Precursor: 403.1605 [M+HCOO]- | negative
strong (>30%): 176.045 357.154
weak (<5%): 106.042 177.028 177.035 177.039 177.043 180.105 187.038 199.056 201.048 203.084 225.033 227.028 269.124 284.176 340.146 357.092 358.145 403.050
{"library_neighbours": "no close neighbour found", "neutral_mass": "358.1617", "formula": "C16H21F3N4O2", "rdbe": "7", "smiles": "C1(C2OCCC2C(N)=O)CCN(c2nc(C)cc(C(F)(F)F)n2)CC1", "instrument": "Bruker timsTOF Pro 2", "collision_energy": "20/40/60 eV combined", "ccs": "207.4"}
